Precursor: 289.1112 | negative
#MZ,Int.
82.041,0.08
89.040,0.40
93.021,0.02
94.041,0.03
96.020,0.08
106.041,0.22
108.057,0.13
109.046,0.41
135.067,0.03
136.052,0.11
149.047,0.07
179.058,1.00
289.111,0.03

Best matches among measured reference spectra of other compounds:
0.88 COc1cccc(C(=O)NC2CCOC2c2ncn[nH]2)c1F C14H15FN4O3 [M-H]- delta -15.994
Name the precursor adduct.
[M-H]-
Which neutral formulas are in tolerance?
C6H17ClF2N8O (+1.0 ppm), C14H15FN4O2 (+2.0 ppm), C9H16ClFN8 (+4.9 ppm), C9H21F2N2O4P (-7.7 ppm), C10H21ClF2N2O3 (-8.3 ppm); 30 CHNOPSFCl formulas within 10 ppm
Neutral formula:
C14H15FN4O2
What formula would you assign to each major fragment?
179.058 C7H7N4O2-, 109.046 C7H6F-, 89.040 C7H5-
Structure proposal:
Cc1cccc(C(=O)NC2CCOC2c2ncn[nH]2)c1F
Instrument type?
Bruker timsTOF Pro 2
Collision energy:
40 eV
Collision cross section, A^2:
171.1
